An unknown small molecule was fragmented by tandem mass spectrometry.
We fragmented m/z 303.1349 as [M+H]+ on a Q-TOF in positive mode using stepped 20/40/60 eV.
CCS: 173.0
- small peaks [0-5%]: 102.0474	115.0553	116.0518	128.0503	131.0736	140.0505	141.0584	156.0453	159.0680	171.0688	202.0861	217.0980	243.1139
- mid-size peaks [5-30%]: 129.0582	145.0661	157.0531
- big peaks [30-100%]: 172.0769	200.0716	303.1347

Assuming [M+H]+, what neutral mass results? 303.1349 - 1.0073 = 302.1276 Da.
Within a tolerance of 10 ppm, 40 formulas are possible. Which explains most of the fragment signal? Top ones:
C16H18N2O4 +3.2 ppm, 99%
C14H15FN6O -5.0 ppm, 100%
C9H15FN8O3 +8.3 ppm, 99%
Result: C16H18N2O4 (+3.2 ppm, RDBE 9). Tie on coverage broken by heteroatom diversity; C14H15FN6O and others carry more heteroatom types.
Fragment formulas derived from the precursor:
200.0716 C12H10NO2+, loss of C4H9NO2
172.0769 C11H10NO+, loss of C5H9NO3
157.0531 C10H7NO+, loss of C6H12NO3
141.0584 C10H7N+, loss of C6H12NO4
129.0582 C9H7N+, loss of C7H12NO4
Structural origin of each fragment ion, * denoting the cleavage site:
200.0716 *C(=O)c1cc2ccc(OC)cc2nc1C
172.0769 *c1cc2ccc(OC)cc2nc1C
141.0584 *c1ccc2cc(*)c(C)nc2c1
Formula C16H18N2O4 - structure O=C(O)CC(C)NC(=O)c1cc2ccc(OC)cc2nc1C.
